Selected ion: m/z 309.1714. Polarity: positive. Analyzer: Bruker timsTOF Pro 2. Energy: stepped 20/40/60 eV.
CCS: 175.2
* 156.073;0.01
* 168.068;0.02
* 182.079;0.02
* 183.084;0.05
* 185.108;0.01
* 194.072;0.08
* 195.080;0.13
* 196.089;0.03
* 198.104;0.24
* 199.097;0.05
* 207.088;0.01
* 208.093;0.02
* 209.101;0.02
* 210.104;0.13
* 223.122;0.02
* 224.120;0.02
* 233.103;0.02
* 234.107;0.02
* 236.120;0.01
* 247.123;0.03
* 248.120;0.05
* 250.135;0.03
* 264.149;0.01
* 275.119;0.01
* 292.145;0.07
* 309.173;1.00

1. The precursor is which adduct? [M+H]+
2. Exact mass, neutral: 308.1637
3. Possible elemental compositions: C18H20N4O (+1.3 ppm), C15H21FN4O2 (-2.4 ppm), C12H22F2N4O3 (-6.1 ppm), C13H26FN2O3P (-7.7 ppm), C12H25ClN4O3 (+8.5 ppm); 24 CHNOPSFCl formulas within 10 ppm
4. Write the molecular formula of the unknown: C18H20N4O
5. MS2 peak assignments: 210.104 C13H12N3+; 198.104 C12H12N3+; 194.072 C12H8N3+
6. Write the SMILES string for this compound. Cc1cc(C)c2ncc(C#N)c(N3CCC(CC(N)=O)C3)c2c1
